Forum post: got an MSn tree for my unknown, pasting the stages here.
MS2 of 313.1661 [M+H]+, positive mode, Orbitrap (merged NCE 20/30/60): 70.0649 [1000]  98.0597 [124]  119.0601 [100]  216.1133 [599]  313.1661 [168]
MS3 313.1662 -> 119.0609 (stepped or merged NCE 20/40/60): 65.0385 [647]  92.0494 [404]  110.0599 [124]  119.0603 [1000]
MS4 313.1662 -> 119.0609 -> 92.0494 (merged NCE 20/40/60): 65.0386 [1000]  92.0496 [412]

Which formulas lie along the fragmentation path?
C17H21N4O2+ -(C10H14N2O2)-> C7H7N2+ -(CHN)-> C6H6N+
FORMULA: C17H20N4O2
SMILES: CCc1cc(=O)nc(-c2cccc(NC(=O)C3CCCN3)c2)[nH]1
